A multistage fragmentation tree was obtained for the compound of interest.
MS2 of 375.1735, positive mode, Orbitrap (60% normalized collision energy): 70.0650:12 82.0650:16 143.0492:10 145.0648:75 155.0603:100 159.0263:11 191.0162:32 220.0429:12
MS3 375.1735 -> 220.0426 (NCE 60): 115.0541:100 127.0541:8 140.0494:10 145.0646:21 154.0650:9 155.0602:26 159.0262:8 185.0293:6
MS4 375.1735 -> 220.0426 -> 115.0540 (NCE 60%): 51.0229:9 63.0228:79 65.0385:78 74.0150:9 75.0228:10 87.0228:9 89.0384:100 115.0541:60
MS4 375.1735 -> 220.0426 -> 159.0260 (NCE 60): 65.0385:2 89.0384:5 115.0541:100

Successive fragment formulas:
C20H27N2O3S+ -(C9H17NO)-> C11H10NO2S+ -(CH3NO2)-> C10H7S+
ADDUCT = [M+H]+
FORMULA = C20H26N2O3S
SMILES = COC1CCN(C2CCN(S(=O)(=O)c3cccc4ccccc34)CC2)C1
